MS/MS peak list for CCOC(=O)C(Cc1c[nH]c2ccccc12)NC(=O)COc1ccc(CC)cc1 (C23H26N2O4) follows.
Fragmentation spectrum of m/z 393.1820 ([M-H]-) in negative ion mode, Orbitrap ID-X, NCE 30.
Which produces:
mz = np.array([96.0082,121.0649,132.0808,162.0912,174.0910,206.1173,218.0807])
intensity = np.array([19,100,5,51,9,4,16])
annotation = ["","C8H9O-","C9H10N-","C10H12NO-","C11H12NO-","C12H16NO2-","C12H12NO3-"]
